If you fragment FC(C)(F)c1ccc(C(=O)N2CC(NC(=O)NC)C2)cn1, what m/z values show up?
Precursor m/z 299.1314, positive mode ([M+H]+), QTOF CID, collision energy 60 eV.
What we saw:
78.0340:41[C5H4N+] 95.0294:25 104.0500:58[C7H6N+] 122.0403:78[C7H5FN+] 123.0480:100 131.0618:27 142.0472:62[C7H6F2N+] 159.0562:56
Ion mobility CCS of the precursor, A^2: 168.3
